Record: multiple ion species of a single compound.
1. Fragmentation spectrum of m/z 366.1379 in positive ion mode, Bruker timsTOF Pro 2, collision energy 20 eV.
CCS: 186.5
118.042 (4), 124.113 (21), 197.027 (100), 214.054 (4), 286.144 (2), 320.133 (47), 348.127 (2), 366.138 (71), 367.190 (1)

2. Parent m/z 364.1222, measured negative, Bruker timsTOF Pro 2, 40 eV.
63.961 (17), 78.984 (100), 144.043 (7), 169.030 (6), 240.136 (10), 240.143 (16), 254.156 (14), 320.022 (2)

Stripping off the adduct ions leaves 365.1306 from 366.1379 as [M+H]+, 365.1295 from 364.1222 as [M-H]-.
- What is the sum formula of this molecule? C18H23NO5S
- Annotate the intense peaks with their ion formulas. from the [M-H]- precursor, 254.156 C17H20NO-; 78.984 CH3O2S-; 63.961 O2S-
- Structure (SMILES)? CS(=O)(=O)Cc1ccc(C(=O)N2C(C(=O)O)CC3CCCCC32)cc1
